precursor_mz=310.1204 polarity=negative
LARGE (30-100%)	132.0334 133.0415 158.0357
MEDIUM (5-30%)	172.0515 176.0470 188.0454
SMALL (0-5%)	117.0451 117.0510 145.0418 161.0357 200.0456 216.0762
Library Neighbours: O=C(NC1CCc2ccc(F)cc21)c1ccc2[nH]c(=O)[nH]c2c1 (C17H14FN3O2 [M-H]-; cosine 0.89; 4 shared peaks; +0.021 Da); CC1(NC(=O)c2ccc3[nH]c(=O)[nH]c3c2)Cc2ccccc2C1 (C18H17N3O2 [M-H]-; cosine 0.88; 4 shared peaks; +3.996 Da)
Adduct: [M-H]-
Neutral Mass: 311.1270
Formula: C17H17N3O3
Fragments: 158.0357 C8H4N3O-, 133.0415 C7H5N2O-, 132.0334 C7H4N2O-
Rdbe: 11
Groups: amide; alcohol; benzene ring; imidazole
Smiles: c1cccc(CC(O)CNC(=O)c2ccc3[nH]c(=O)[nH]c3c2)c1
Instrument: Bruker timsTOF Pro 2
Collision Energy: 60 eV
Ccs: 182.7
